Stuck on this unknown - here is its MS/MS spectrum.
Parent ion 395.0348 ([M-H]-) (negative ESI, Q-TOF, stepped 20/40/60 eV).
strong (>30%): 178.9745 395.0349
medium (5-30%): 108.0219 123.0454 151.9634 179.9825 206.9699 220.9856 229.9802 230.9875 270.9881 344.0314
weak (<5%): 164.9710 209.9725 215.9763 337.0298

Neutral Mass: 396.0414
Formula: C17H14F2N2O3S2
Groups: amide, methoxy, thioether, benzene ring, thiazole
Smiles: COc1ccccc1OCC(=O)Nc1nc2ccc(SC(F)F)cc2s1
